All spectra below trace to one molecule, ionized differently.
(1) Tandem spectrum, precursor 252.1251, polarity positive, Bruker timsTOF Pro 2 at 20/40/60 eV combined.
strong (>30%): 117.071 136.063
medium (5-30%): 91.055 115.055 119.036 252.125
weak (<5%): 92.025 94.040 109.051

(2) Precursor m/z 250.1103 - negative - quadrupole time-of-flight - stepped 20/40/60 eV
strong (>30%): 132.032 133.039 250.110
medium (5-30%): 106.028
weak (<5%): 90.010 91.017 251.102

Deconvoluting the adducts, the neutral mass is 251.1178 from 252.1251 as [M+H]+; 251.1176 from 250.1103 as [M-H]-.
{"formula": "C14H13N5", "fragments": "from the [M+H]+ precursor, 136.063 C5H6N5+, 119.036 C5H3N4+, 117.071 C9H9+, 115.055 C9H7+, 91.055 C7H7+", "smiles": "c1ccc2c(c1)CCC2Nc1ncnc2nc[nH]c12"}
